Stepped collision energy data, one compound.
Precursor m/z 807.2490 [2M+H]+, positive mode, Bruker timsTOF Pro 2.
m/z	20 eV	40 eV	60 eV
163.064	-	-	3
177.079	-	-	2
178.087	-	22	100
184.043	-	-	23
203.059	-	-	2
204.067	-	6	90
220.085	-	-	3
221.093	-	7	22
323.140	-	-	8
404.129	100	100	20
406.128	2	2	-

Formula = C19H21N3O5S
Smiles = COc1cc(OC)c2[nH]c(C(=O)NC(C)c3cccc(S(N)(=O)=O)c3)cc2c1
Name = 5,7-dimethoxy-N-[1-(3-sulfamoylphenyl)ethyl]-1H-indole-2-carboxamide
